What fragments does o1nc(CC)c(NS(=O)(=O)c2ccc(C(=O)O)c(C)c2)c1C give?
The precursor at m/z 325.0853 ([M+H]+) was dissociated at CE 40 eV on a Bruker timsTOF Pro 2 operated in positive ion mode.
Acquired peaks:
strong (>30%): 125.072 135.045 79.055 77.040 126.079
medium (5-30%): 83.061 109.053 94.030 110.061 111.056 107.050 183.012
CCS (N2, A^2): 175.5
